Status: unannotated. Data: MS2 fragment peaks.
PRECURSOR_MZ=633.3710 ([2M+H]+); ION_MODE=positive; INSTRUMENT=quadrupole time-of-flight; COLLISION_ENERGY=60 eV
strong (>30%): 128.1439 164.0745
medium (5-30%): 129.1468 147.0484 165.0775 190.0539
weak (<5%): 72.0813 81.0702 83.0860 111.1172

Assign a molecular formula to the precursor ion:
C30H57N4O6S2+
Proposed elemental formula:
C15H28N2O3S
Suggested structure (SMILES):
CC1CCC(NC(=O)NC2CC2CC(C)(C)C)CS1(=O)=O
